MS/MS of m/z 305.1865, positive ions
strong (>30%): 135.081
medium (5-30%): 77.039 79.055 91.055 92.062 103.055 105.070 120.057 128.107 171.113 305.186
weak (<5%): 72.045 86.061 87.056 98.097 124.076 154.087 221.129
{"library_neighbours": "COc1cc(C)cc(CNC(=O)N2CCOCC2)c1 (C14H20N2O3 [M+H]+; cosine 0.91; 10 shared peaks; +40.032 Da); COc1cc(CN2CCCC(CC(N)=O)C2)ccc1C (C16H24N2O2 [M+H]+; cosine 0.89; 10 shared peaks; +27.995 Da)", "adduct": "[M+H]+", "candidate_formulas": "C17H24N2O3 (+1.7 ppm), C15H26F2N2S (+2.5 ppm), C12H24F4N2O2 (+6.0 ppm), C15H21FN6 (-6.4 ppm), C17H24F4 (-7.2 ppm); 15 CHNOPSFCl formulas within 10 ppm", "formula": "C17H24N2O3", "fragments": "135.081 C9H11O+; 128.107 C7H14NO+; 120.057 C8H8O+; 105.070 C8H9+; 91.055 C7H7+", "name": "3-cyclopropyl-N-[(3-methoxy-4-methylphenyl)methyl]morpholine-4-carboxamide", "smiles": "O(C)c1cc(CNC(=O)N2CCOCC2C2CC2)ccc1C", "instrument": "Bruker timsTOF Pro 2", "collision_energy": "20/40/60 eV combined", "ccs": "175.9"}
